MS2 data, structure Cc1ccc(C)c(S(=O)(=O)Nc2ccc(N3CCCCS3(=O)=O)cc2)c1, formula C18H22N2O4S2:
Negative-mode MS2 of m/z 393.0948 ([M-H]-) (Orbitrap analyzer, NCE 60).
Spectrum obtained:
63.9618 (93%), 64.9696 (6%), 105.0703 (8%), 121.0651 (4%), 132.0686 (2%), 151.0214 (5%), 158.0838 (2%), 159.0919 (12%), 160.0996 (3%), 161.1076 (4%), 169.0319 (100%), 236.1308 (4%), 237.1383 (2%), 265.1699 (2%), 299.0846 (6%), 300.0924 (3%), 301.1004 (8%), 327.1162 (8%), 329.1316 (7%)
